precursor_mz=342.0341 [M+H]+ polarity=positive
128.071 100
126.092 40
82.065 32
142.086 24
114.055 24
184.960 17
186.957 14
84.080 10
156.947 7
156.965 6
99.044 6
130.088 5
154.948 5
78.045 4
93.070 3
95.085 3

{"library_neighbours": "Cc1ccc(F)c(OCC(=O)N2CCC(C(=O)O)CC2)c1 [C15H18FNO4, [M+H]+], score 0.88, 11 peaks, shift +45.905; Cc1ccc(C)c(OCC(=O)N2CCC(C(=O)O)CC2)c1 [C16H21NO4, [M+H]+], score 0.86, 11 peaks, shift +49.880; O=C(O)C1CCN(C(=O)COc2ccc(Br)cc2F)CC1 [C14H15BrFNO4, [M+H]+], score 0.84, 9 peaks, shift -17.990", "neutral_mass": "341.0263", "formula": "C14H16BrNO4", "smiles": "O=C(O)C1CCN(C(=O)COc2ccc(Br)cc2)CC1", "name": "1-[2-(4-bromophenoxy)acetyl]piperidine-4-carboxylic acid", "instrument": "Bruker timsTOF Pro 2", "collision_energy": "40 eV", "ccs": "174.9"}
